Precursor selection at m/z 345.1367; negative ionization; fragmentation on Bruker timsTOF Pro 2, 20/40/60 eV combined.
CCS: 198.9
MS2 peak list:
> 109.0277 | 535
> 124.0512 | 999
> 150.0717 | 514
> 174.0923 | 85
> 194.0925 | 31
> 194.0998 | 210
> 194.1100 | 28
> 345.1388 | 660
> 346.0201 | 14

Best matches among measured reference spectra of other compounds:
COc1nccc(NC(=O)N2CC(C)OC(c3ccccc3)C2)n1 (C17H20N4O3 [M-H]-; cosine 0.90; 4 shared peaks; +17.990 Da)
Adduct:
[M-H]-
Molecular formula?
C17H19FN4O3
Annotated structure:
c1cc(F)ccc1C1CN(C(=O)Nc2cc(OC)ncn2)CC(C)O1
